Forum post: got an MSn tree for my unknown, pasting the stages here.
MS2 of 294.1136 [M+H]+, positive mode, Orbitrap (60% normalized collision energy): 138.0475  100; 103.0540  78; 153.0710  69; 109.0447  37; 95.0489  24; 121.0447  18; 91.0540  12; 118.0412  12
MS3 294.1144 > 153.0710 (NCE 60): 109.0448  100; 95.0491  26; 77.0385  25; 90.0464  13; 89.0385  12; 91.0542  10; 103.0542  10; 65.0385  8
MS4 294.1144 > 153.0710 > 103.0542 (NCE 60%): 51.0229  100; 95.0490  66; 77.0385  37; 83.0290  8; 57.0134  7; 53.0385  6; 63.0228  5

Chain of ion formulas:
C15H17FNO4+ -(C6H7NO3)-> C9H10FO+ -(CH3FO)-> C8H7+
FORMULA	C15H16FNO4
SMILES	COc1ccc(C(C)NCc2ccc(C(=O)O)o2)cc1F
